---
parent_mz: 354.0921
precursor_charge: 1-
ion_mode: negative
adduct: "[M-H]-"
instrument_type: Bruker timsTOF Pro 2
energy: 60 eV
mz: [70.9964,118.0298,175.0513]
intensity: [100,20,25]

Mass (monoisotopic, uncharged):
355.0991
Possible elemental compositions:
C18H17N3O3S (+0.9 ppm), C13H24Cl2N3O2P (+3.0 ppm), C9H16F2N7O4P (+6.8 ppm), C20H15F2NO3 (-7.4 ppm); 93 CHNOPSFCl formulas within 10 ppm
Molecular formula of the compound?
C18H17N3O3S
Which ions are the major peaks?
175.0513 C9H7N2O2-, 118.0298 C7H4NO-
Suggested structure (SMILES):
CNC(=O)c1ccccc1NC(=O)c1sc(-c2ccc(C)o2)nc1C
Name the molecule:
4-methyl-N-[2-(methylcarbamoyl)phenyl]-2-(5-methylfuran-2-yl)-1,3-thiazole-5-carboxamide
